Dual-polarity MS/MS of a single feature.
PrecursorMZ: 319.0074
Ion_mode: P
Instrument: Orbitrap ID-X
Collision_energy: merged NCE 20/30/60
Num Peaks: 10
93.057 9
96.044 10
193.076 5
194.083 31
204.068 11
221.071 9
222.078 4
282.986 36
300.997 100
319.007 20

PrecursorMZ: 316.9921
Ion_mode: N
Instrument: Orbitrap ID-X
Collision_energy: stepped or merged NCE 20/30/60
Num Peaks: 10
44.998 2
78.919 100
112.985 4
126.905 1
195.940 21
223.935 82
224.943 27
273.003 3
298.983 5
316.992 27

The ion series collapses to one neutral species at 318.0001 from 319.0074 as [M+H]+; 317.9994 from 316.9921 as [M-H]-.
Q: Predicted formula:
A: C14H11BrN2O2
Q: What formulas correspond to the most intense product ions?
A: from the [M+H]+ precursor, 300.997 C14H10BrN2O+; 282.986 C14H8BrN2+; 204.068 C14H8N2+; 194.083 C13H10N2+; 93.057 C6H7N+
Q: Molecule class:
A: Organoheterocyclic compounds > Indoles and derivatives > Indolines
Q: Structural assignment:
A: c1cc(Br)cc2c1NC(=O)C2(O)Cc1ccccn1
